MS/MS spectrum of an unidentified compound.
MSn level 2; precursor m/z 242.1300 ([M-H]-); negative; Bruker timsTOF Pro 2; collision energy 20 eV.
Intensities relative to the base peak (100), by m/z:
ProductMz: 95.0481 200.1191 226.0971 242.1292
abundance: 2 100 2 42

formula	C14H17N3O
smiles	CC(=O)Nc1cc(CCc2ccccc2C)n[nH]1
name	N-{3-[2-(2-methylphenyl)ethyl]-1H-pyrazol-5-yl}acetamide
